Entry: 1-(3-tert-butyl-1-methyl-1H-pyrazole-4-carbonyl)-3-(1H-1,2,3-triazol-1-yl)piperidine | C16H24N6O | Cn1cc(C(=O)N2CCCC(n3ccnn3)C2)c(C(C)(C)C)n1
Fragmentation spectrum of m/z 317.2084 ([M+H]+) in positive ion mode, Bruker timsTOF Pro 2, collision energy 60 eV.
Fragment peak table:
123.0563;100
165.1033;97 [C9H13N2O+]
122.0848;61 [C7H10N2+]
121.0769;43 [C7H9N2+]
150.0800;32
147.0926;31 [C9H11N2+]
109.0404;30 [C5H5N2O+]
106.0658;25 [C7H8N+]
95.0609;24 [C5H7N2+]
107.0623;23 [C6H7N2+]
80.0503;13 [C5H6N+]
CCS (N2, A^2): 174.6
